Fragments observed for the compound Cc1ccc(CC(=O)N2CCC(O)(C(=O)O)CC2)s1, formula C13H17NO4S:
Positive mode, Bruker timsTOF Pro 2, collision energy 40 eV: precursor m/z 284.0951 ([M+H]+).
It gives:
77.039:3[C6H5+] 82.065:8[C5H8N+] 83.049:6[C5H7O+] 98.024:6[C4H4NO2+] 99.044:8[C5H7O2+] 100.076:5[C5H10NO+] 110.061:28[C6H8NO+] 111.026:100[C6H7S+] 128.071:10[C6H10NO2+] 146.082:17[C6H12NO3+] 172.061:2[C7H10NO4+]
